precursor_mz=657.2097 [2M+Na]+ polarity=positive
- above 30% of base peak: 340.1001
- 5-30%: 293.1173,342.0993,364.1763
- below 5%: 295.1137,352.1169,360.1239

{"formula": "C14H20FNO4S", "instrument": "Bruker timsTOF Pro 2", "collision_energy": "20 eV", "ccs": "258.3"}
